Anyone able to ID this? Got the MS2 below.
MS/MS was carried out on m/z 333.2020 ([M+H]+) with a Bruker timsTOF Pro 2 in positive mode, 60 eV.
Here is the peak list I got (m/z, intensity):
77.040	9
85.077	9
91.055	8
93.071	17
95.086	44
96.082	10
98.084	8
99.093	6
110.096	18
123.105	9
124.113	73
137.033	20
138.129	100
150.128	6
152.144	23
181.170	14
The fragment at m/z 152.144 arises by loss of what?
C4H6F3N5
Q: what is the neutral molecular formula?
C14H23F3N6
Equivalents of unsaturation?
5
Top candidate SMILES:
FC(F)(F)Cn1nnnc1CN1CCN(C)CC12CCCCC2
